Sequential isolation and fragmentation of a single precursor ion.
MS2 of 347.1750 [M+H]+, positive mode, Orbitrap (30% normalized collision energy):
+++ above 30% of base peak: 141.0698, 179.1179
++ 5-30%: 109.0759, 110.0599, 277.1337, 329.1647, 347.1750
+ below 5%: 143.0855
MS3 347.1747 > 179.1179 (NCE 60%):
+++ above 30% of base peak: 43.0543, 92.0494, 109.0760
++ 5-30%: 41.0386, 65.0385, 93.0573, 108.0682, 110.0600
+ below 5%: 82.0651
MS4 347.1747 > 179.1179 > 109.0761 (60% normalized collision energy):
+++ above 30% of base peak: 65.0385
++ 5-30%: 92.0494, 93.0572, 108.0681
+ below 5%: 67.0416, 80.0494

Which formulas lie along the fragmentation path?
C22H23N2O2+ -(C12H8O)-> C10H15N2O+ -(C4H6O)-> C6H9N2+
1. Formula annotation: C22H22N2O2
2. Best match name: 2-methyl-N-{3-[(1-naphthylacetyl)amino]phenyl}propanamide
3. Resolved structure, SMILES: C(C)(C)C(=O)Nc1cccc(NC(=O)Cc2cccc3ccccc23)c1
